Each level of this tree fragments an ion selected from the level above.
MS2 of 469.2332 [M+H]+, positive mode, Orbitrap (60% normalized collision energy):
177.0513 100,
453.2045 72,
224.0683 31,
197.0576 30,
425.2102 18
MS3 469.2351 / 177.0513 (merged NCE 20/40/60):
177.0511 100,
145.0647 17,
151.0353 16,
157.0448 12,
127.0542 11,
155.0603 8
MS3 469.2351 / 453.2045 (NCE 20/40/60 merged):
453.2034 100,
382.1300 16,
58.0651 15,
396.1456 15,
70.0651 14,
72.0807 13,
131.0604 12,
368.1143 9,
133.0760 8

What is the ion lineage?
C27H29N6O2+, minus CH4 gives C26H25N6O2+
{"formula": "C27H28N6O2", "smiles": "COc1ccc(-c2nc3ccc(-c4nc5ccc(N6CCN(C)CC6)cc5[nH]4)cc3[nH]2)cc1OC"}
